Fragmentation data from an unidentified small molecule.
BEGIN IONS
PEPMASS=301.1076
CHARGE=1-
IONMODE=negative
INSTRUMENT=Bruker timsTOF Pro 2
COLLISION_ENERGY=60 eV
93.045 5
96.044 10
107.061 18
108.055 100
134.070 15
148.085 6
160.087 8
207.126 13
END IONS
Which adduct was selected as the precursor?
[M+Cl]-
Formula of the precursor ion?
C12H18ClN4O3-
Major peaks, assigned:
207.126 C10H15N4O-; 134.070 C7H8N3-; 108.055 C5H6N3-; 107.061 C6H7N2-; 96.044 C5H6NO-
Which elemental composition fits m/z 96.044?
C5H6NO-
Seeing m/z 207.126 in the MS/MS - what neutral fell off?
C2H3ClO2
Q: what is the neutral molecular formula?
C12H18N4O3
Note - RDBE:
6
What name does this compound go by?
2-hydroxy-N-[(3S,4S)-3-[(2-methylpyrimidin-4-yl)amino]oxan-4-yl]acetamide
SMILES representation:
c1(C)nccc(NC2COCCC2NC(=O)CO)n1
